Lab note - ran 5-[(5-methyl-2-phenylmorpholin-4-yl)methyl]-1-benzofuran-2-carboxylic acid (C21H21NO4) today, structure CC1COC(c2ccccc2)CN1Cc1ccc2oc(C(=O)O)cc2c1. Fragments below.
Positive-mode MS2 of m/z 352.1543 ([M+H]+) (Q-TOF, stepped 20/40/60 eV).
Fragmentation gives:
ions = {77.039: 3, 103.055: 3, 129.034: 2, 131.050: 13, 157.029: 6, 175.040: 100, 176.108: 2, 352.155: 10}
